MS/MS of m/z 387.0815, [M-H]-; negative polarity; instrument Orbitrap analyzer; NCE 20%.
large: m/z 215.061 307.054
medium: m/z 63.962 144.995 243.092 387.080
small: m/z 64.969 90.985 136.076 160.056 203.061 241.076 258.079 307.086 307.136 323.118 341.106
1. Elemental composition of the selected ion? C19H16FN2O4S-
2. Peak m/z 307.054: C17H11N2O2S-
3. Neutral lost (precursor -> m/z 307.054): C2H5FO2
4. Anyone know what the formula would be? C19H17FN2O4S
5. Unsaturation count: 12
6. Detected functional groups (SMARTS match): amide; sulfone; benzene ring; furan; aryl fluoride
7. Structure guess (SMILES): O=C(c1cc(-c2ccc(F)cc2)c[nH]1)N1CC(S(=O)(=O)Cc2ccco2)C1
